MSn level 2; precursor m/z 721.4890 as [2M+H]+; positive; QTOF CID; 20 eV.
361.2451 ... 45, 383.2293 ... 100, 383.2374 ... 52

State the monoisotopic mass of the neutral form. 360.2413
Suggest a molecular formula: C21H32N2O3
Total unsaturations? 7
